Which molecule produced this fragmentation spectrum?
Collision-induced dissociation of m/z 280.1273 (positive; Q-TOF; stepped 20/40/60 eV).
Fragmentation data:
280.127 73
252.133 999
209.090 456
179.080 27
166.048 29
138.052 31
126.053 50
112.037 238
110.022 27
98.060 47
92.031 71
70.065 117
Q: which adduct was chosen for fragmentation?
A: [M+H]+
Q: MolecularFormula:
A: C11H16F3N3O2
Q: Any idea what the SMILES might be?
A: C1(=O)NCCN(C2CCN(CC(F)(F)F)C2=O)C1C
